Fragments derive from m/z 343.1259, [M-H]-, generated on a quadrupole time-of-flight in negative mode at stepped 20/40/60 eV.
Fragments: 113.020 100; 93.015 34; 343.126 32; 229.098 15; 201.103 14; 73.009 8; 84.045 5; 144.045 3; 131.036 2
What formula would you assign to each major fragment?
229.098 C13H13N2O2-, 201.103 C12H13N2O-, 144.045 C9H6NO-, 113.020 C6H3F2-, 93.015 C6H2F-, 84.045 C4H6NO-, 73.009 C6H-
Ion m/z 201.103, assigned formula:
C12H13N2O-
Neutral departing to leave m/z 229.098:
C6H4F2
Empirical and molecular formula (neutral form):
C19H18F2N2O2
Can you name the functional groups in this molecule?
amide; lactam; benzene ring; aryl fluoride
Structure, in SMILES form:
O=C(NCc1ccccc1CN1CCCC1=O)c1cccc(F)c1F
Name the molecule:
2,3-difluoro-N-({2-[(2-oxopyrrolidin-1-yl)methyl]phenyl}methyl)benzamide
